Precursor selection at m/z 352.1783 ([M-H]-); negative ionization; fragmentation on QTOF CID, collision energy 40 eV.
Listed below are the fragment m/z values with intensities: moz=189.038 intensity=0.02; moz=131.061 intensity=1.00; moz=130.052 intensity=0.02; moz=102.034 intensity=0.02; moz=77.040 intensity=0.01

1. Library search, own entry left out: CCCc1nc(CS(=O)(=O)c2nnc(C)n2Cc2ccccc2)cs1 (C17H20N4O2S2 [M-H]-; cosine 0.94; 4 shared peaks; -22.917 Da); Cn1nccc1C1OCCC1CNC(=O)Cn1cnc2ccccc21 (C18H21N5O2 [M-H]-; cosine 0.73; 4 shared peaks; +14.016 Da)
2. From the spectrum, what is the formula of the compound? C19H23N5O2
3. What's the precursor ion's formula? C19H22N5O2-
4. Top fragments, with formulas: 131.061 C8H7N2-
5. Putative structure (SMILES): n1(C)nc(C)c(C2OCCC2NC(=O)Cc2n[nH]c3ccccc23)c1C
6. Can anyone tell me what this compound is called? 2-(1H-indazol-3-yl)-N-[(2R,3S)-2-(1,3,5-trimethyl-1H-pyrazol-4-yl)oxolan-3-yl]acetamide
